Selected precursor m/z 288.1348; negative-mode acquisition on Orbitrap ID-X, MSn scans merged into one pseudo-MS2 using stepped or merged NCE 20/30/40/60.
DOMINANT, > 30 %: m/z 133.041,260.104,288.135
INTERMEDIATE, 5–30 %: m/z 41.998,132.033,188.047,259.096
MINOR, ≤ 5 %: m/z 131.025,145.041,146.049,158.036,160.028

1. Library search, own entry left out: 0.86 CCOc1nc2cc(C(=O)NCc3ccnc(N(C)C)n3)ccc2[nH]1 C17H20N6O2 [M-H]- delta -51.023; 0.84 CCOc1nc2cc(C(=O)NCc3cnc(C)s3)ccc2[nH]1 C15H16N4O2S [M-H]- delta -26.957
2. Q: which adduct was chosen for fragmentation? [M-H]-
3. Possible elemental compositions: C13H21F2N3S (-1.2 ppm), C15H19N3O3 (-2.0 ppm), C10H19F4N3O2 (+2.5 ppm), C15H22ClF2N (+4.1 ppm), C8H19N9OS (-4.3 ppm); 11 CHNOPSFCl formulas within 5 ppm
4. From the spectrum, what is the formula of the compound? C15H19N3O3
5. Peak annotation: 260.104 C13H14N3O3-, 259.096 C13H13N3O3-, 188.047 C9H6N3O2-, 133.041 C7H5N2O-, 132.033 C7H4N2O-
6. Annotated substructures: amide; benzene ring; imidazole
7. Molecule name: 2-ethoxy-N-[(oxolan-2-yl)methyl]-1H-1,3-benzodiazole-5-carboxamide
8. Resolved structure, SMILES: CCOc1nc2ccc(C(=O)NCC3CCCO3)cc2[nH]1
